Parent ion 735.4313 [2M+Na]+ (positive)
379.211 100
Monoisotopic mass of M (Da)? 356.2212
Which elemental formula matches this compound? C20H28N4O2
Instrument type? Bruker timsTOF Pro 2
Energy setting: 20 eV
CCS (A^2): 262.2
